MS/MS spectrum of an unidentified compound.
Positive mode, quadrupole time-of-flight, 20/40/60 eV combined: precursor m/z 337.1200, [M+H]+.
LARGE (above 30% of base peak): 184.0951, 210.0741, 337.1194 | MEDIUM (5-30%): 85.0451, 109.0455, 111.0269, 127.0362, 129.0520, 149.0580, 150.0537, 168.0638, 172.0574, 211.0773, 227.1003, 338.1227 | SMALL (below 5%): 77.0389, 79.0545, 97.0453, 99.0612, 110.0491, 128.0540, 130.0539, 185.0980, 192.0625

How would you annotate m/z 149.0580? C7H8F3+
Neutral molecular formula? C14H19F3N2O2S
Enter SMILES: O=C(NCCc1cccs1)N1CCC(C(O)C(F)(F)F)CC1
Compound: N-[2-(thiophen-2-yl)ethyl]-4-(2,2,2-trifluoro-1-hydroxyethyl)piperidine-1-carboxamide
